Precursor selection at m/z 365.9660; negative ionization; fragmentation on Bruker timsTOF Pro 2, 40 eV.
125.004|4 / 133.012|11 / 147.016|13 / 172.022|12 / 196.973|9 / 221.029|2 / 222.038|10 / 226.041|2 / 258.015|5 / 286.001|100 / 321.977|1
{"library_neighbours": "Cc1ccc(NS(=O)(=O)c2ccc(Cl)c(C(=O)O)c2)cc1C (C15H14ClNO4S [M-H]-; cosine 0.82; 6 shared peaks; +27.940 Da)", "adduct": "[M-H]-", "neutral_mass": "366.9740", "candidate_formulas": "C19H4F3NS2 (-1.2 ppm), C8H9F3NO8PS (-1.6 ppm), C15H10ClNO4S2 (-1.9 ppm), C9H7Cl2N5O7 (+2.8 ppm), C9H7Cl2F4N3O4 (-4.6 ppm); 117 CHNOPSFCl formulas within 10 ppm", "formula": "C15H10ClNO4S2", "fragments": "286.001 C14H8NO2S2-; 196.973 C8H5O2S2-; 133.012 C8H5S-", "smiles": "O=C(O)c1ccc(NS(=O)(=O)c2csc3ccccc23)cc1Cl", "name": "4-(1-benzothiophene-3-sulfonamido)-2-chlorobenzoic acid"}
